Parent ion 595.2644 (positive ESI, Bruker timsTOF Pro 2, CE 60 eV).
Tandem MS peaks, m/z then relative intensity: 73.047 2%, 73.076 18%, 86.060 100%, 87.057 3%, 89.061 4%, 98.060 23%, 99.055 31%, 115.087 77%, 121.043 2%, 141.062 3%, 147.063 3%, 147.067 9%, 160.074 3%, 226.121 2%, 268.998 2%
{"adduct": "[2M+H]+", "formula": "C14H17F2N3O2", "smiles": "c1c(F)ccc(F)c1CCNC(=O)N1CCNC(=O)CC1", "name": "N-[2-(2,5-difluorophenyl)ethyl]-5-oxo-1,4-diazepane-1-carboxamide"}
